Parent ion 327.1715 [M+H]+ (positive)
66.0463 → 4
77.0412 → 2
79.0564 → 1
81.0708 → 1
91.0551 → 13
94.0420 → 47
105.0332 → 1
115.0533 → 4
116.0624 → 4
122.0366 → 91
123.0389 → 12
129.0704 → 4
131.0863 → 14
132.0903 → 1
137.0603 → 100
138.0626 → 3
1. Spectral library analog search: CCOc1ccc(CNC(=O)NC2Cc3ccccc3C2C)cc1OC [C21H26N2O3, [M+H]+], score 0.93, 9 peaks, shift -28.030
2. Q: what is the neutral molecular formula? C19H22N2O3
3. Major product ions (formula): 137.0603 C8H9O2+; 122.0366 C7H6O2+; 94.0420 C6H6O+
4. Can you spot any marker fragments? 91.0551 = benzyl/tropylium
5. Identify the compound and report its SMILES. COc1cc(CNC(=O)NC2(C)Cc3ccccc3C2)ccc1O
6. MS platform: Bruker timsTOF Pro 2
7. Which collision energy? 60 eV
8. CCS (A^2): 177.1
